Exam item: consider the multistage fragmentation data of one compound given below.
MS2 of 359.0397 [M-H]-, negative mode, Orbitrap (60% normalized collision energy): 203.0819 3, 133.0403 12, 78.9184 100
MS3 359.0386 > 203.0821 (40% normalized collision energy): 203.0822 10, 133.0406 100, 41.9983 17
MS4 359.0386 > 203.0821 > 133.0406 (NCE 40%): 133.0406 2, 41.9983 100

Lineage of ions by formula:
C17H16BrN2O2- -(C6H5Br)-> C11H11N2O2- -(C4H6O)-> C7H5N2O-
1. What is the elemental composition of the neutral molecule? C17H17BrN2O2
2. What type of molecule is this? Anilides
3. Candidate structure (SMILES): CCCC(=O)Nc1cccc(NC(=O)c2ccccc2Br)c1
